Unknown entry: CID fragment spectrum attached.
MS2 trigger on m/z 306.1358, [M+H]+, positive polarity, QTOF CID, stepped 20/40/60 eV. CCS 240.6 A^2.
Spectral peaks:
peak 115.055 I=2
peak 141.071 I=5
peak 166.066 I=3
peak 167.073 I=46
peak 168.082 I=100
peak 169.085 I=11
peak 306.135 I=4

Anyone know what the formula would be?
C17H15N5O
Output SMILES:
Nc1nccnc1C(=O)NC(c1ccccc1)c1cccnc1
Record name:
3-amino-N-[phenyl(pyridin-3-yl)methyl]pyrazine-2-carboxamide
